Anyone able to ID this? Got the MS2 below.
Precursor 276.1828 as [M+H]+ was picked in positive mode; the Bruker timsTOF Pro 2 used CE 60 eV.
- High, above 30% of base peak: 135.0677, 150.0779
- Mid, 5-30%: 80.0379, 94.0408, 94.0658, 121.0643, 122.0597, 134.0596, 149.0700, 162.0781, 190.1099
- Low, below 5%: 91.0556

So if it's [M+H]+, the molecule itself is 276.1828 - 1.0073 = 275.1755 Da.
8 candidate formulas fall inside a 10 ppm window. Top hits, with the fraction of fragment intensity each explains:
C12H26N3O2P -2.7 ppm, 54%
C14H21N5O +3.3 ppm, 100%
C13H25NO5 +8.2 ppm, 79%
We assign C14H21N5O, which fits the MS/MS peaks best (+3.3 ppm; RDBE = 7).
How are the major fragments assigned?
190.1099 C9H12N5+, loss of C5H10O
162.0781 C7H8N5+, loss of C7H14O
150.0779 C6H8N5+, loss of C8H14O
135.0677 C6H7N4+, loss of C8H15NO
94.0658 C6H8N+, loss of C8H14N4O
The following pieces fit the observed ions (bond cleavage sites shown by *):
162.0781 *CNc1ccc2nnc(C)n2n1
150.0779 *Nc1ccc2nnc(C)n2n1
135.0677 *c1ccc2nnc(C)n2n1
Thus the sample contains N-[(2,2-dimethyloxan-4-yl)methyl]-3-methyl-[1,2,4]triazolo[4,3-b]pyridazin-6-amine (C14H21N5O), drawn as Cc1nnc2ccc(NCC3CCOC(C)(C)C3)nn12.
